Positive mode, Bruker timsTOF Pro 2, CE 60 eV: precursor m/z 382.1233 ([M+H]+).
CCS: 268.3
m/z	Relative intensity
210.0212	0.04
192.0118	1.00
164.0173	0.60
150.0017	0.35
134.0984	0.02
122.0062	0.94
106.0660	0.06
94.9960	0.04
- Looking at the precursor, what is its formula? C20H20N3O3S+
- Precursor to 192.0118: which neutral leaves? C11H14N2O
- Suggest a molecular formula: C20H19N3O3S
- Detected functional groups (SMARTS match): amide; benzene ring; thiophene
- Elucidated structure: Cc1oc(-c2cccs2)nc1C(=O)NCC(=O)N1CCCc2ccccc21
- So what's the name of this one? 5-methyl-N-[2-oxo-2-(1,2,3,4-tetrahydroquinolin-1-yl)ethyl]-2-(thiophen-2-yl)-1,3-oxazole-4-carboxamide
